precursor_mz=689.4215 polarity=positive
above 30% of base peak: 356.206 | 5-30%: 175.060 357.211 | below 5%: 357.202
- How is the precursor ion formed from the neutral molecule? [2M+Na]+
- Give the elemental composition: C17H27N5O2
- Proposed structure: CCc1nc(CNC(=O)N2CC3(CCC3)C2C2CCOCC2)n[nH]1
- MS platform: Bruker timsTOF Pro 2
- Collision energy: 60 eV
- Collision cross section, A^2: 263.8
